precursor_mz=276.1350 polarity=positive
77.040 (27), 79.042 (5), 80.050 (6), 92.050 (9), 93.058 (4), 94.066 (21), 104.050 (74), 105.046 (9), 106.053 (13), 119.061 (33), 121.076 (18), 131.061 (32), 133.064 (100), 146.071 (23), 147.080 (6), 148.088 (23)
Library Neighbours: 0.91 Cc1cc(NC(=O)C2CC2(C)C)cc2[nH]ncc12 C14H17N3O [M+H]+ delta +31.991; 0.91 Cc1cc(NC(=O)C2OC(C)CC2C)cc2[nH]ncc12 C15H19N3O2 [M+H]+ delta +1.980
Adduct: [M+H]+
Formula: C14H17N3O3
Smiles: COC(=O)CCCC(=O)Nc1cc(C)c2cn[nH]c2c1
Name: methyl 4-[(4-methyl-1H-indazol-6-yl)carbamoyl]butanoate
Instrument: Bruker timsTOF Pro 2
Collision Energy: 60 eV
Ccs: 170.8
